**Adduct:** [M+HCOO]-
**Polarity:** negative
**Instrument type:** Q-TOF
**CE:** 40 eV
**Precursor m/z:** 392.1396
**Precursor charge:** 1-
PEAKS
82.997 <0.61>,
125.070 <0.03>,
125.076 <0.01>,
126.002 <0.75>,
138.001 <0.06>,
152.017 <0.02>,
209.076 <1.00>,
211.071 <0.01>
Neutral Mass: 347.1416
Fragments: 209.076 C10H13N2OS-, 138.001 C6H4NOS-, 126.002 C5H4NOS-, 125.070 C6H9N2O-, 82.997 C4H3S-
Formula: C16H21N5O2S
Smiles: C1CN(C(=O)c2ccsc2)CCCN1C(=O)NCCn1ccnc1
Name: N-[2-(1H-imidazol-1-yl)ethyl]-4-(thiophene-3-carbonyl)-1,4-diazepane-1-carboxamide
